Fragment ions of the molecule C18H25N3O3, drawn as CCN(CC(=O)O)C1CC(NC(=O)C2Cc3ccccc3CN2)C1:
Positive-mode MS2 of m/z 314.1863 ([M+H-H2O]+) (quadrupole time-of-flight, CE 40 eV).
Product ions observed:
big peaks (>30%): 119.0866 [C9H11+],161.1083 [C10H13N2+]. mid-size peaks (5-30%): 91.0550 [C7H7+],98.0608 [C5H8NO+],145.0874,146.0857 [C9H10N2+]. small peaks (<5%): 103.0551 [C8H7+],117.0708 [C9H9+],134.0979 [C9H12N+],144.0820 [C10H10N+],173.1089 [C11H13N2+].
CCS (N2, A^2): 167.7
